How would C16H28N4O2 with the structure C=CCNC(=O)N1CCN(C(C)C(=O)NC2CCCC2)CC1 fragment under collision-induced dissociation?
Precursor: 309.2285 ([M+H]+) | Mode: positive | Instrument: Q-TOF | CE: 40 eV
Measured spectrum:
large (30-100%): m/z 113.108
medium (5-30%): m/z 84.081, 139.087
small (0-5%): m/z 70.065, 196.144, 226.192
Collision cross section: 184.0
